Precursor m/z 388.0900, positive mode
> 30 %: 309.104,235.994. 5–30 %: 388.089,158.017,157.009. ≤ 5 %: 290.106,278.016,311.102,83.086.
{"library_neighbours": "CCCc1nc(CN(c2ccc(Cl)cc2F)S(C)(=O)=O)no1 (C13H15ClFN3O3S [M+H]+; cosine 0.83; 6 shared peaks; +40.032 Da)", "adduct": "[M+H]+", "neutral_mass": "387.0820", "formula": "C16H19ClFN3O3S", "fragments": "235.994 C8H8ClFNO2S+; 158.017 C7H6ClFN+", "rdbe": "8", "groups": "aniline nitrogen; sulfonamide; benzene ring; aryl fluoride; aryl chloride", "smiles": "CS(=O)(=O)N(Cc1noc(C2CCCCC2)n1)c1ccc(Cl)cc1F", "name": "N-(4-chloro-2-fluorophenyl)-N-[(5-cyclohexyl-1,2,4-oxadiazol-3-yl)methyl]methanesulfonamide", "instrument": "Bruker timsTOF Pro 2", "collision_energy": "20 eV", "ccs": "186.2"}
